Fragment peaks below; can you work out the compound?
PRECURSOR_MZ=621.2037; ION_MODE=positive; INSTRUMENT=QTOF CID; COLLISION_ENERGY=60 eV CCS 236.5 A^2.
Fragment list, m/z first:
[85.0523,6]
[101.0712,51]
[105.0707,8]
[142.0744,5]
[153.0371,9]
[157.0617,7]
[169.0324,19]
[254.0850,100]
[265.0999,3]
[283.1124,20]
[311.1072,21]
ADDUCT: [2M+H]+
FORMULA: C14H18N2O4S
SMILES: C1CN(C(=O)CS(=O)(=O)c2ccc(C)c(C)c2)CC(=O)N1
NAME: 4-[2-(3,4-dimethylbenzenesulfonyl)acetyl]piperazin-2-one
